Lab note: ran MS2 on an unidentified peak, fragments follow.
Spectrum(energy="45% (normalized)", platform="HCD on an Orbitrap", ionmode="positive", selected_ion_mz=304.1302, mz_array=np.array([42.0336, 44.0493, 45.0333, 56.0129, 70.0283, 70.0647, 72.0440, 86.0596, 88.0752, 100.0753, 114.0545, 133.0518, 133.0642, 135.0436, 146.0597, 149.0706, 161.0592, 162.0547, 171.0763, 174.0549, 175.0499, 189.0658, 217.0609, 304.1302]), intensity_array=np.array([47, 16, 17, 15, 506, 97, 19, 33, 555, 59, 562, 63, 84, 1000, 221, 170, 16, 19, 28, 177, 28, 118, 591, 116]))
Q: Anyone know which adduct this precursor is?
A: [M+H]+
Q: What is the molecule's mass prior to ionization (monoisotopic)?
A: 303.1219
Q: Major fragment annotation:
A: 217.0609 C11H9N2O3+; 189.0658 C10H9N2O2+; 174.0549 C10H8NO2+; 149.0706 C8H9N2O+; 114.0545 C5H8NO2+; 88.0752 C4H10NO+; 70.0647 C4H8N+; 70.0283 C3H4NO+
Q: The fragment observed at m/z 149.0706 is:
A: C8H9N2O+
Q: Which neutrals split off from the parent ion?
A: C4H9NO (morpholine) to 217.0609
Q: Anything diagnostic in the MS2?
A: 100.0753 = methylene-morpholinium
Q: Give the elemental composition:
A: C15H17N3O4
Q: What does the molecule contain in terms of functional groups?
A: amide; methoxy; benzene ring; morpholine
Q: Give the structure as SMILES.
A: C1COCCN1C(=O)Cc1nnc(-c2ccc(OC)cc2)o1
Q: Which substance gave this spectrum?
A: 2-[5-(4-METHOXYPHENYL)-1,3,4-OXADIAZOL-2-YL]-1-(MORPHOLIN-4-YL)ETHAN-1-ONE
